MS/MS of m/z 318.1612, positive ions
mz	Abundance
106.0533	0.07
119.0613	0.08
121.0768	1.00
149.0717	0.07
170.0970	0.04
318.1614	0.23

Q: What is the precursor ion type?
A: [M+H]+
Q: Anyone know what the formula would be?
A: C20H19N3O
Q: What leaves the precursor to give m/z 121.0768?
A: C13H11NO
Q: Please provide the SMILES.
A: O=C(Nc1ccc(-c2ccccc2)cc1)C1CCn2ccnc2C1
Q: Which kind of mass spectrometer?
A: Bruker timsTOF Pro 2
Q: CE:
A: 40 eV
